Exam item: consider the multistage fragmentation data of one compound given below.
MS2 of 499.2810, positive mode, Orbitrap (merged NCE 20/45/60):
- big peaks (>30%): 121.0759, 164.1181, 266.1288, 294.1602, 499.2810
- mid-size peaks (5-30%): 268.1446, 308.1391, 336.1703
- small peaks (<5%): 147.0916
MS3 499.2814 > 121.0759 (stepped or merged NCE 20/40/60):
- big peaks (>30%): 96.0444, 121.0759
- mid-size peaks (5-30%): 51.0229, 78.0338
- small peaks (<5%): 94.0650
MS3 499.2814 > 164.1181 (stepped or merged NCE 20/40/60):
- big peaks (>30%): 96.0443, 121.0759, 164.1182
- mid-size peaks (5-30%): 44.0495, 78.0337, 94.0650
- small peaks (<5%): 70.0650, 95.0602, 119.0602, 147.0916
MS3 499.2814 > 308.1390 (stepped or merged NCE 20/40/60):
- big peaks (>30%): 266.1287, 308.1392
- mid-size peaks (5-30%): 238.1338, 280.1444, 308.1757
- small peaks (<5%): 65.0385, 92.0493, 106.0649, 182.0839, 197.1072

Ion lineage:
C29H35N6O2+ -(C22H26N4O2)-> C7H9N2+
C29H35N6O2+ -(C20H21N3O2)-> C9H14N3+
C29H35N6O2+ -(C11H17N3)-> C18H18N3O2+
ADDUCT	[M+H]+
FORMULA	C29H34N6O2
SMILES	CCOc1nc2c(c(C)nn2-c2cccc(C)c2)c(C)c1CCC(=O)N1CCN(c2ccccn2)CC1
